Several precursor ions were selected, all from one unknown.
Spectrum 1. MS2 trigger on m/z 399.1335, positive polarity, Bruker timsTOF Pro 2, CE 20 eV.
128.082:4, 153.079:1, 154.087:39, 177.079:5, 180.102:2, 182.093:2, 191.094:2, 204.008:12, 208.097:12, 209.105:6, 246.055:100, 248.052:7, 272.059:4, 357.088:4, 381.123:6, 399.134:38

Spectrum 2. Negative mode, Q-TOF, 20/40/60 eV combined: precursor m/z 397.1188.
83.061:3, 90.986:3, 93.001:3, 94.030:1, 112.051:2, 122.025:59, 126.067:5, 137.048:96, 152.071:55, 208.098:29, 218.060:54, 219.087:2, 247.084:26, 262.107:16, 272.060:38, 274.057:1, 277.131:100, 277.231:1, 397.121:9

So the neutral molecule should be 398.1262 from 399.1335 as [M+H]+, 398.1261 from 397.1188 as [M-H]-.
formula	C16H22N4O6S
fragments	from the [M-H]- precursor, 272.060 C11H14NO5S-; 218.060 C7H12N3O3S-; 208.098 C11H14NO3-; 152.071 C8H10NO2-; 126.067 C5H8N3O-
smiles	CCCn1c(O)nnc1S(=O)(=O)C(C)C(=O)Nc1ccc(OC)c(OC)c1
